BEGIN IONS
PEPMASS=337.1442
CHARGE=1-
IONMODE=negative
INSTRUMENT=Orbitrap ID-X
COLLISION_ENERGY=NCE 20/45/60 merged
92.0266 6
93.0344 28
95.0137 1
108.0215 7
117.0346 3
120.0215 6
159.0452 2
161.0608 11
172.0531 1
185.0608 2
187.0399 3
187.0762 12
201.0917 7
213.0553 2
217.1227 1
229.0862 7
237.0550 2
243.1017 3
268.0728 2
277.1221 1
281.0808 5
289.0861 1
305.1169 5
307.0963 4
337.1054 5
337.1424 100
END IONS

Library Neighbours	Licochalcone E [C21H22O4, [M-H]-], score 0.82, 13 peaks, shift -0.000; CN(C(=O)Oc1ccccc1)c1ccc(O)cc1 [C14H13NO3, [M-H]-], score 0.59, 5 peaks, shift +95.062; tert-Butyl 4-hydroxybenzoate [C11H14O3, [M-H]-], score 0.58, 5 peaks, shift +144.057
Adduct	[M-H]-
Candidate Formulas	C19H24F2OS (-0.3 ppm), C21H22O4 (-1.0 ppm), C22H23FS (+3.0 ppm); 29 CHNOPSFCl formulas within 5 ppm
Formula	C21H22O4
Precursor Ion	C21H21O4-
Fragments	229.0862 C14H13O3-; 201.0917 C13H13O2-; 187.0762 C12H11O2-; 161.0608 C10H9O2-; 120.0215 C7H4O2-; 108.0215 C6H4O2-; 93.0344 C6H5O-; 92.0266 C6H4O-
Groups	ketone, phenol, methoxy, benzene ring
Smiles	C=CC(C)(C)c1cc(C=CC(=O)c2ccc(OC)cc2)c(O)cc1O
